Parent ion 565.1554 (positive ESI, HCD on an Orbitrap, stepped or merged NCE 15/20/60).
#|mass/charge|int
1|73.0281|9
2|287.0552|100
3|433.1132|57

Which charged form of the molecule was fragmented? [M+H]+. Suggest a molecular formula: C26H28O14. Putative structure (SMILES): CC1OC(Oc2cc(O)c3c(=O)c(OC4OCC(O)C(O)C4O)c(-c4ccc(O)cc4)oc3c2)C(O)C(O)C1O. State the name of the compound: Kaenpferol 3-xyloside 7-rhamnoside.
